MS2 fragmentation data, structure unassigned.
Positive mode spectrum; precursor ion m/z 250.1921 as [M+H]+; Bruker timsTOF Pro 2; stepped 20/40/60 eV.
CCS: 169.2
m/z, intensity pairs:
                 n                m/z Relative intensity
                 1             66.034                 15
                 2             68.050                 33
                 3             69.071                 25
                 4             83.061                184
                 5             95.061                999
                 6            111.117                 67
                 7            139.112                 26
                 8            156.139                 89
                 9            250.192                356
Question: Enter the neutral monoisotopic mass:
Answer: 249.1841
Question: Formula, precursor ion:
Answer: C14H24N3O+
Question: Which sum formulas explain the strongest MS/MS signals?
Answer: 156.139 C9H18NO+, 111.117 C8H15+, 95.061 C5H7N2+, 83.061 C4H7N2+, 68.050 C4H6N+
Question: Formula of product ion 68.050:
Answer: C4H6N+
Question: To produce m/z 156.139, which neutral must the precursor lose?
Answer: C5H6N2
Question: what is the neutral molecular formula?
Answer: C14H23N3O
Question: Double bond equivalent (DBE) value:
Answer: 5
Question: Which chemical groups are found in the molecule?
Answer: amide, pyrazole
Question: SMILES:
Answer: CCCC1CCCC1C(=O)NCc1c[nH]nc1C
